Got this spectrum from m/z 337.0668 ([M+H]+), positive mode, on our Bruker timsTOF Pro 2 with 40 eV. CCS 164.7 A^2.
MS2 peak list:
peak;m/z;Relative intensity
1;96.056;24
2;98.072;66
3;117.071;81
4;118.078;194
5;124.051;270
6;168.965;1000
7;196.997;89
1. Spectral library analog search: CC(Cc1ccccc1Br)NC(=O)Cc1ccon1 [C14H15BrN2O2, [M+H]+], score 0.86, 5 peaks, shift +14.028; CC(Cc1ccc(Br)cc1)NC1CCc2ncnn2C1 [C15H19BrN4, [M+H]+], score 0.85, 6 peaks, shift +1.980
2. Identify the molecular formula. C14H17BrN4O
3. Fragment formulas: 196.997 C9H10Br+; 168.965 C7H6Br+; 124.051 C5H6N3O+; 118.078 C9H10+; 117.071 C9H9+
4. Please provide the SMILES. CC(CNC(=O)Nc1ccn(C)n1)c1ccc(Br)cc1
5. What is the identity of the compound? 1-[2-(4-bromophenyl)propyl]-3-(1-methyl-1H-pyrazol-3-yl)urea
